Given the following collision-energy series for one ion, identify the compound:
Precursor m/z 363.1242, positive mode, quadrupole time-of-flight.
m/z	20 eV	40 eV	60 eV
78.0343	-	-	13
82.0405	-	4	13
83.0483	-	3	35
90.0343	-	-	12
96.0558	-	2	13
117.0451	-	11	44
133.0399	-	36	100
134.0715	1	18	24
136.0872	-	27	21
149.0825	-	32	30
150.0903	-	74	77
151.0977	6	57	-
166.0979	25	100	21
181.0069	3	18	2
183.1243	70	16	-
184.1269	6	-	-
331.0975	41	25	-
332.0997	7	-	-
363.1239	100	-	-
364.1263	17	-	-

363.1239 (C15H19N6O3S+) dominates at low energy and 133.0399 (C7H5N2O+) at high energy.
- So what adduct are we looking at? [M+H]+
- Fragment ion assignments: 331.0975 C14H15N6O2S+, 183.1243 C8H15N4O+, 181.0069 C7H5N2O2S+, 166.0979 C8H12N3O+, 151.0977 C7H11N4+, 149.0825 C7H9N4+, 136.0872 C7H10N3+, 134.0715 C7H8N3+
- Provide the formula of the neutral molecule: C15H18N6O3S
- Compound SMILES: COCc1nc2n(n1)CCCC2NS(=O)(=O)c1c[nH]c2ncccc12
- Which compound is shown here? N-[2-(methoxymethyl)-5H,6H,7H,8H-[1,2,4]triazolo[1,5-a]pyridin-8-yl]-1H-pyrrolo[2,3-b]pyridine-3-sulfonamide
